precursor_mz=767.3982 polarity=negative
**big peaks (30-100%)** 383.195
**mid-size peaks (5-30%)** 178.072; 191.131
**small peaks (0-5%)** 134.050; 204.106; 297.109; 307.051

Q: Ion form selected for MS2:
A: [2M-H]-
Q: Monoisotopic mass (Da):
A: 384.2022
Q: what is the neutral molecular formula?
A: C18H24N8O2
Q: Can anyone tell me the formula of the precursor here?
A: C36H47N16O4-
Q: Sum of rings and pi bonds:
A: 11
Q: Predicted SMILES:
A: CC(C)Cn1nnc2c1CC(c1nc(CC(=O)Nc3ccn(C)n3)no1)CC2
Q: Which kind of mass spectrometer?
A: Bruker timsTOF Pro 2
Q: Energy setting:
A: stepped 20/40/60 eV
Q: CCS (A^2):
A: 258.7
